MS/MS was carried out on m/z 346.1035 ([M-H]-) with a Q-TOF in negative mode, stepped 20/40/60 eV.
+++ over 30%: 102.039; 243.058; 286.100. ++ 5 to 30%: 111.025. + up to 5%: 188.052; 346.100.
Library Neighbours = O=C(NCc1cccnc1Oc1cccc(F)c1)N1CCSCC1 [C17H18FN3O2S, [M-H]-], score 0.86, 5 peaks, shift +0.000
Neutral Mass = 347.1104
Formula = C17H18FN3O2S
Fragments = 286.100 C15H13FN3O2-, 243.058 C13H8FN2O2-, 102.039 C4H8NS-
Smiles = O=C(NCc1ccc(Oc2ccc(F)cc2)nc1)N1CCSCC1
